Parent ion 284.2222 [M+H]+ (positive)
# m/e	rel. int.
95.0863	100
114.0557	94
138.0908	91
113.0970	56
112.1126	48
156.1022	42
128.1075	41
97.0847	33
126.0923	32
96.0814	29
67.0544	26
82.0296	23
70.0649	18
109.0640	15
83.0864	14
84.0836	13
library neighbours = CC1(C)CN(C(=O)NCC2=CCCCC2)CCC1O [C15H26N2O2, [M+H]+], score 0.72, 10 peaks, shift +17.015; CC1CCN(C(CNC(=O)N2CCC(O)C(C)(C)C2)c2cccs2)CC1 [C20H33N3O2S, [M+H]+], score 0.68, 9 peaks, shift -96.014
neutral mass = 283.2147
candidate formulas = C16H29NO3 (+0.6 ppm), C9H26FN7O2 (+6.1 ppm), C14H28F3NO (+9.3 ppm); 4 CHNOPSFCl formulas within 10 ppm
formula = C16H29NO3
rdbe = 3
groups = amide, alcohol, piperidine
smiles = CC1C(CO)CCCN1C(=O)C1CC(C)(C)OC1(C)C
name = [2-methyl-1-(2,2,5,5-tetramethyloxolane-3-carbonyl)piperidin-3-yl]methanol
instrument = Bruker timsTOF Pro 2
collision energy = 40 eV
ccs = 166.8
